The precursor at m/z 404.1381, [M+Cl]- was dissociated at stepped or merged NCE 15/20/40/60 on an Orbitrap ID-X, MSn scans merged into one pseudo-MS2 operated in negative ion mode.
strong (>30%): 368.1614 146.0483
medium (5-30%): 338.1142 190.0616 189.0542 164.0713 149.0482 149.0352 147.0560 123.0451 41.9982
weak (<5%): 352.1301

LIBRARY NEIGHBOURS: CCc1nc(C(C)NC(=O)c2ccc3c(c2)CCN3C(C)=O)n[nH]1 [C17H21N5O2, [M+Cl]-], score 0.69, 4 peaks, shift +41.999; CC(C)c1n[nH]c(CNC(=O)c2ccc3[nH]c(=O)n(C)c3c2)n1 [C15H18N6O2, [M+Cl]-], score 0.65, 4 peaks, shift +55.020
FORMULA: C20H23N3O4
RDBE: 11
GROUPS: amide; methoxy; benzene ring; imidazole
SMILES: COc1cc(C)c(C(C)NC(=O)c2ccc3[nH]c(=O)n(C)c3c2)cc1OC
